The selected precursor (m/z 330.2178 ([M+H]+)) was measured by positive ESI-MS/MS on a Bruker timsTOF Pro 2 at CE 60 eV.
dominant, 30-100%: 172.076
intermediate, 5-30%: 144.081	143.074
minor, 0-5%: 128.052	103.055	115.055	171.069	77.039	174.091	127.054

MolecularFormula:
C19H27N3O2
Elucidated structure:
CCC(O)CN1CCN(Cc2ccc(O)c3nc(C)ccc23)CC1
